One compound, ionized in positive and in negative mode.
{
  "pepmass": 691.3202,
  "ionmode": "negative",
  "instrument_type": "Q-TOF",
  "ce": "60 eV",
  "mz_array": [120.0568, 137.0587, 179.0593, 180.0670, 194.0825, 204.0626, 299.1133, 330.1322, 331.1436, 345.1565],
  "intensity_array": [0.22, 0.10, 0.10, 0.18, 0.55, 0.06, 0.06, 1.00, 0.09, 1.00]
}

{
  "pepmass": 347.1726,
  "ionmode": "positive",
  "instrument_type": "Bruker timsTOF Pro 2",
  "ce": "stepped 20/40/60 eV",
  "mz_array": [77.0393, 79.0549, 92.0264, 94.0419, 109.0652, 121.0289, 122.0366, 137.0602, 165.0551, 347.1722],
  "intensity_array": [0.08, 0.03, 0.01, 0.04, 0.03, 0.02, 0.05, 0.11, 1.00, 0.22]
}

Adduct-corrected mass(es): 346.1637 from 691.3202 as [2M-H]-; 346.1653 from 347.1726 as [M+H]+.
Question: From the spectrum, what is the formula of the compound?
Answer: C17H22N4O4
Question: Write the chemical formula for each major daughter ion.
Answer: from the [M+H]+ precursor, 165.0551 C9H9O3+, 137.0602 C8H9O2+, 122.0366 C5H4N3O+, 94.0419 C4H4N3+, 77.0393 C6H5+
Question: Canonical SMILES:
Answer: COc1ccc(C(=O)N(C)CC2OCCC2c2ncn[nH]2)cc1OC
